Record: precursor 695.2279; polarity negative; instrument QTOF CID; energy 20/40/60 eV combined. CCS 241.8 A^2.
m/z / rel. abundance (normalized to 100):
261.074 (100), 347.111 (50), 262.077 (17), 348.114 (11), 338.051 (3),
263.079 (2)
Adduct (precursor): [2M-H]-
Neutral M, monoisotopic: 348.1173
Which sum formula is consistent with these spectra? C19H18F2O4
What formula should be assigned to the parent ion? C38H35F4O8-
